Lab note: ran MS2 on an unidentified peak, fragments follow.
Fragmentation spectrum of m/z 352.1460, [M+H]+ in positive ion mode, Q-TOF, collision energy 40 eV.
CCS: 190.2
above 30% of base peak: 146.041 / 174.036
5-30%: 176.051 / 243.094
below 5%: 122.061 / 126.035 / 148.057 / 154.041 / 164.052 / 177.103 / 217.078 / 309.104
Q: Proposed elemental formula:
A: C20H18FN3O2
Q: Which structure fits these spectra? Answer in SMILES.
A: O=C(c1cnc2ccc(F)cc2c1)N1CCN(c2ccccc2O)CC1
